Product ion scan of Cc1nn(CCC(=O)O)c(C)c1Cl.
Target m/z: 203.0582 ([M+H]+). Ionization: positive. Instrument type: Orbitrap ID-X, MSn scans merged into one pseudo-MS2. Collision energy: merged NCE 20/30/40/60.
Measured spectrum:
131.037 (100), 55.018 (30), 185.048 (29), 203.058 (27), 54.034 (19), 63.000 (10), 90.010 (8), 143.037 (8), 73.028 (6), 95.060 (6), 42.034 (5), 48.984 (2), 96.068 (2)
